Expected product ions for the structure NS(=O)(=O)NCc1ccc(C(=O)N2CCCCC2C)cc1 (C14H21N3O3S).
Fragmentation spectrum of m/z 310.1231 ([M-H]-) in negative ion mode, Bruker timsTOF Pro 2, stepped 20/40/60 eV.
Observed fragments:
61.971	121	NOS-
63.963	88	O2S-
79.981	999	H2NO2S-
310.125	119	C14H20N3O3S-
Collision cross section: 184.5
